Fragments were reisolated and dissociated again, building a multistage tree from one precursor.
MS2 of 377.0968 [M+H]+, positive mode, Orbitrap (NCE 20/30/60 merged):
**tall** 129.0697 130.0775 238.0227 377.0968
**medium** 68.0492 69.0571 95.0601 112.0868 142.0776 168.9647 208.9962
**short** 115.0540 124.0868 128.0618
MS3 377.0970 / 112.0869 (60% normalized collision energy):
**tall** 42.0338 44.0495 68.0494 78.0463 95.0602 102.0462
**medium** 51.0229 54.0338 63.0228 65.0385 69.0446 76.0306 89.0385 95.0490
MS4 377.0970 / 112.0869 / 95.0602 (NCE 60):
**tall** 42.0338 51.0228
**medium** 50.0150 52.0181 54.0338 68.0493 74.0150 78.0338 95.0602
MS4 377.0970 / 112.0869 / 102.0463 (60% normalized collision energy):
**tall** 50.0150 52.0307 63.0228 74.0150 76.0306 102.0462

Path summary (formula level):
C17H22BrN4O+, minus C12H12BrNO gives C5H10N3+, minus H3N gives C5H7N2+
1. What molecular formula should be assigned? C17H21BrN4O
2. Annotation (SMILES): Cc1n[nH]c(C)c1NC(=O)CN1CCCC1c1cccc(Br)c1
